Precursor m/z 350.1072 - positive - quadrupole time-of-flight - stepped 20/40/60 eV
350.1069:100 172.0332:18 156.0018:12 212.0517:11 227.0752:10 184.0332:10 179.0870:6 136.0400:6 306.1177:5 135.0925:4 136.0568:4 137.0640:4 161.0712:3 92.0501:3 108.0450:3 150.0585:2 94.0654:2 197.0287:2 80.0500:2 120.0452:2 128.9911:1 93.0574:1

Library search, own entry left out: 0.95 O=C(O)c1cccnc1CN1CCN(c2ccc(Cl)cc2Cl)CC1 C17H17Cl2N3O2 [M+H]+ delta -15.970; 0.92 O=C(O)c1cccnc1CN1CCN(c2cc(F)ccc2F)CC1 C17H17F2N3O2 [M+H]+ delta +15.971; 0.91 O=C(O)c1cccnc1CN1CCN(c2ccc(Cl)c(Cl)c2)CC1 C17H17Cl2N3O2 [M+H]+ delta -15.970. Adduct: [M+H]+. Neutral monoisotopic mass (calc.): 349.0993. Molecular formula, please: C17H17ClFN3O2. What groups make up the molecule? carboxylic acid, tertiary amine, aniline nitrogen, benzene ring, pyridine, piperazine, aryl fluoride. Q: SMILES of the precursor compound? O=C(O)c1cccnc1CN1CCN(c2ccc(F)cc2Cl)CC1.
